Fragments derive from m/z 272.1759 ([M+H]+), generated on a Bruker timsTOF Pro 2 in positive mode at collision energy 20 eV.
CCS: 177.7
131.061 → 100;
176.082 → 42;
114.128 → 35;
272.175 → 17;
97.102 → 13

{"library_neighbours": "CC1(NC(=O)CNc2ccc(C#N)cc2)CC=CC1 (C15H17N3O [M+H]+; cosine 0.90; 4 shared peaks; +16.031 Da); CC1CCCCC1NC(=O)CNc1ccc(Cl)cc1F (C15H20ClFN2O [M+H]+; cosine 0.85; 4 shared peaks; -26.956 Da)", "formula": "C16H21N3O", "precursor_ion": "C16H22N3O+", "smiles": "CC1CCCC(NC(=O)CNc2ccc(C#N)cc2)C1"}
